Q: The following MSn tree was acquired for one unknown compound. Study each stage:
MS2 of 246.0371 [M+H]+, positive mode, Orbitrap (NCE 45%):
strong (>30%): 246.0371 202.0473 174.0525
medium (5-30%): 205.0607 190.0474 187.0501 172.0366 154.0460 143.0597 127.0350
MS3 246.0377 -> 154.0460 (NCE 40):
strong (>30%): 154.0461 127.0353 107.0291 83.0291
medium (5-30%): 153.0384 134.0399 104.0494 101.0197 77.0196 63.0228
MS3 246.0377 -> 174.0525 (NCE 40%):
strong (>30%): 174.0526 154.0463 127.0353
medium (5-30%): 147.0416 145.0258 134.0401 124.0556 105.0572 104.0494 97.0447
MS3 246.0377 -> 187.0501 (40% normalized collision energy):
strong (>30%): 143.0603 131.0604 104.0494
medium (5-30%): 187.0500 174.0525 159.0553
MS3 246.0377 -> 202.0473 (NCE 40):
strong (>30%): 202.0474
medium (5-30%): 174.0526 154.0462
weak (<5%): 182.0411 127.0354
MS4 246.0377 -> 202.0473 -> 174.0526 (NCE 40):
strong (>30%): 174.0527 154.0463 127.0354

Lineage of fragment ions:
C10H7F3NO3+ -(C2HFO3)-> C8H6F2N+
C10H7F3NO3+ -(C2O3)-> C8H7F3N+
C10H7F3NO3+ -(CO2)-> C9H7F3NO+ -(CO)-> C8H7F3N+
FORMULA: C10H6F3NO3
SMILES: Cc1cc(C(F)(F)F)c2cc(C(=O)O)oc2n1
